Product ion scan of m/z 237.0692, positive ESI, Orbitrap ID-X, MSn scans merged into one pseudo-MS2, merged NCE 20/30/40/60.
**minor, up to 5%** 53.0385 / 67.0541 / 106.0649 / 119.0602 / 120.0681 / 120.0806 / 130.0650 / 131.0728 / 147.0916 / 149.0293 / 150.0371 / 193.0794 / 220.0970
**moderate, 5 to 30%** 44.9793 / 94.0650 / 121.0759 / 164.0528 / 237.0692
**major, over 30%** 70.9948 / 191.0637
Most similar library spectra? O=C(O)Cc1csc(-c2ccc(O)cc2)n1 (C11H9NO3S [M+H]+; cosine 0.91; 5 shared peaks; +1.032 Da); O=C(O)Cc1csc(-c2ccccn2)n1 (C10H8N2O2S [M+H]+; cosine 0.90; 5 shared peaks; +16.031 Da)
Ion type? [M+H]+
exact_mass_neutral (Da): 236.0619
Candidate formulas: C11H12N2O2S (-0.1 ppm), C6H13ClN6S (+3.5 ppm), C8H10F2N2O4 (+4.5 ppm); 10 CHNOPSFCl formulas within 5 ppm
Which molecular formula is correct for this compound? C11H12N2O2S
Fragmentation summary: 191.0637 C10H11N2S+; 94.0650 C6H8N+
Which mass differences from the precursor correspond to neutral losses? CH2O2 (formic acid (or H2O + CO)) to 191.0637
Identity: 2-[2-(2,5-dimethyl-1H-pyrrol-1-yl)-1,3-thiazol-4-yl]acetic acid
Enter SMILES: Cc1ccc(C)n1-c1nc(CC(=O)O)cs1
